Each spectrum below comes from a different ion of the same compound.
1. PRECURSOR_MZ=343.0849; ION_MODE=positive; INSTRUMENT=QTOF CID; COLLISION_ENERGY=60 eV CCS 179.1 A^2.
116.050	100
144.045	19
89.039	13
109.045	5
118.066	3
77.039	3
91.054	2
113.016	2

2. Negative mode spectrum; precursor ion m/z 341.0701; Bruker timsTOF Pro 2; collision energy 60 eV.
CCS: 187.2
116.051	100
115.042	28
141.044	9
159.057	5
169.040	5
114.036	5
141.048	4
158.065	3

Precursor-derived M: 342.0776 from 343.0849 as [M+H]+, 342.0774 from 341.0701 as [M-H]-.
Q: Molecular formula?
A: C18H15ClN2O3
Q: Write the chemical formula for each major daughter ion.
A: from the [M+H]+ precursor, 144.045 C9H6NO+, 118.066 C8H8N+, 116.050 C8H6N+, 89.039 C7H5+
Q: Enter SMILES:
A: C(CC(=O)O)(NC(=O)c1cccc2[nH]ccc12)c1cccc(Cl)c1
